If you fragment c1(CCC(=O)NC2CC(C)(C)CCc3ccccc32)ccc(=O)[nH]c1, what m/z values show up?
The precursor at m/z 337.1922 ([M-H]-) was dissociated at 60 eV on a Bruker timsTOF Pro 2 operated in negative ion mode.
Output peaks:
30-100% | 122.0606 [C7H8NO-],120.0483
5-30% | 148.0375,115.0543 [C9H7-],80.0504 [C5H6N-],78.0335 [C5H4N-]
